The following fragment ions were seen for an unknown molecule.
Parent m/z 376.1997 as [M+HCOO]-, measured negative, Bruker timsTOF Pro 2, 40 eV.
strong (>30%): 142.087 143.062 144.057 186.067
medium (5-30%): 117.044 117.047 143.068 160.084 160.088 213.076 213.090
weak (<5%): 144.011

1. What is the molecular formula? C17H25N5O2
2. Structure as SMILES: CC(C)CC(CO)NC(=O)NC(C)c1cccc(-n2cncn2)c1
